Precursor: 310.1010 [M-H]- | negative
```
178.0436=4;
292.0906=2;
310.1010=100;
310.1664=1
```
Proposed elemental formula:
C17H17N3OS
Assign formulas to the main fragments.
178.0436 C8H8N3S-
Single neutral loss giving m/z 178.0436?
C9H8O
SMILES:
CCc1ccc(C(=O)Nc2cc(-c3ccn[nH]3)sc2C)cc1
Compound:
4-ETHYL-N-[2-METHYL-5-(1H-PYRAZOL-5-YL)THIOPHEN-3-YL]BENZAMIDE
MS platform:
Orbitrap ID-X
Energy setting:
NCE 20%
